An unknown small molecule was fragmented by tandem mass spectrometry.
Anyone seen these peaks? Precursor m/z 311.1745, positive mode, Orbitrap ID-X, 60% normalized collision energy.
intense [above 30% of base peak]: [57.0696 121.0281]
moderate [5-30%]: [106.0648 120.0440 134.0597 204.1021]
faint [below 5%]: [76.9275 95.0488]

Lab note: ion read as [M+H]+, so M = 311.1745 - 1.0073 = 310.1672 Da.
Note: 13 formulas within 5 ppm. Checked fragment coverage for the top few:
C14H23ClN6 -0.2 ppm, 53%
C12H19FN8O +2.1 ppm, 68%
C19H22N2O2 -2.9 ppm, 91%
Formula C19H22N2O2 matches the most product ion signal (-2.9 ppm, 10 rings plus double bonds).
Fragment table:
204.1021 C12H14NO2+, loss of C7H9N
134.0597 C8H8NO+, loss of C11H15NO
120.0440 C7H6NO+, loss of C12H17NO
106.0648 C7H8N+, loss of C12H15NO2
57.0696 C4H9+, loss of C15H14N2O2; butyl cation
Annotated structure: 4-[(2,2-dimethylpropanoyl)amino]-N-methyl-N-phenylbenzamide (C19H22N2O2), CN(C(=O)c1ccc(NC(=O)C(C)(C)C)cc1)c1ccccc1
